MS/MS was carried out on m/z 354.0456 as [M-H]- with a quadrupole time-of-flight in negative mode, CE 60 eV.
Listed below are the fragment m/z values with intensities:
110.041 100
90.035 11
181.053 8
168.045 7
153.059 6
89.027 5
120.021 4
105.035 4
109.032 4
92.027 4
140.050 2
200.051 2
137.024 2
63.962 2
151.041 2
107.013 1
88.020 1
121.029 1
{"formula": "C15H14FNO6S", "smiles": "O=S(=O)(Nc1ccccc1F)c1cc(OC)c(OC)c(C(=O)O)c1"}
